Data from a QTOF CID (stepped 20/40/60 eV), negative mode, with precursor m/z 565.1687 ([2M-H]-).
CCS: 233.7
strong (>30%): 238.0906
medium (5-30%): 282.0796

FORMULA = C13H17NO4S
PRECURSOR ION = C26H33N2O8S2-
FRAGMENTS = 282.0796 C13H16NO4S-, 238.0906 C12H16NO2S-
GROUPS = carboxylic acid; amide; thiophene
SMILES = CCC1CC(NC(=O)c2ccc(C(=O)O)s2)CCO1
